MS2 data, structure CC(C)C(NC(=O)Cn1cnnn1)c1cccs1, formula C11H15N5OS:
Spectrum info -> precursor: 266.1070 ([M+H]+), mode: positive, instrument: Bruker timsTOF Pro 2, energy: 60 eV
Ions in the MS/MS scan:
m/z = 77.0388; 79.0541; 97.0115; 111.0234; 111.0260
rel. int. = 16; 9; 100; 4; 11
assignment = -; -; C5H5S+; -; -
CCS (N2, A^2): 166.4
